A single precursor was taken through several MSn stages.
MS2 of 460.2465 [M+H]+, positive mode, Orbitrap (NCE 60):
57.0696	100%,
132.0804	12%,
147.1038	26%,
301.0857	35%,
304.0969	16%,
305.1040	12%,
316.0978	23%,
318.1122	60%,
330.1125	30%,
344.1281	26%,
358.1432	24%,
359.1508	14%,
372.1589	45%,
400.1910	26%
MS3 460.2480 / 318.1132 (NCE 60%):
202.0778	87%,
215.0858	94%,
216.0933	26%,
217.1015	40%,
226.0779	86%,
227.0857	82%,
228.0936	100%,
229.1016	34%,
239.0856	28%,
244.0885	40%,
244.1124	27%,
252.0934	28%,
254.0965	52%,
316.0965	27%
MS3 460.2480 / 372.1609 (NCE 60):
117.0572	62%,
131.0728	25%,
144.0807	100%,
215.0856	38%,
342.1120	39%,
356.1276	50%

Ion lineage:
C29H34NO4+, minus C9H18O gives C20H16NO3+
C29H34NO4+, minus C5H12O gives C24H22NO3+
{"formula": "C29H33NO4", "smiles": "CC(C)(C)c1cc(-c2cc(-c3ccc(C(=O)O)cc3)ccc2OCCO)ccc1N1CCCC1", "name": "Trifarotene"}
